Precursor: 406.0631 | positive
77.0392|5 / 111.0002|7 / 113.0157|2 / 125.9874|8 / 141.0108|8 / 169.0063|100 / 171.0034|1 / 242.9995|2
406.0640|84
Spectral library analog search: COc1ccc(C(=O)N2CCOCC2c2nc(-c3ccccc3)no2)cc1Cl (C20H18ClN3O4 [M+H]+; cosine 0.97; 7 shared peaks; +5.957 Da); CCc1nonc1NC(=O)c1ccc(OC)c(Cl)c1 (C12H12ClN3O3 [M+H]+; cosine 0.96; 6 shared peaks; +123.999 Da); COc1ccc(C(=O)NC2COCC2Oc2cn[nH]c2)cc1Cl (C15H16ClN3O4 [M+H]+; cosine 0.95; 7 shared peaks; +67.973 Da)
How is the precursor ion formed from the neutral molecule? [M+H]+
Deduce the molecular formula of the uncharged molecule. C18H16ClN3O4S
Key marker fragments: 77.0392 = phenyl
Key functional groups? amide, methoxy, benzene ring, aryl chloride
Compound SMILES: COc1ccc(C(=O)Nc2nc(-c3ccc(OC)c(OC)c3)ns2)cc1Cl
MS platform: Bruker timsTOF Pro 2
CE: 20/40/60 eV combined
Collision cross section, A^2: 200.8
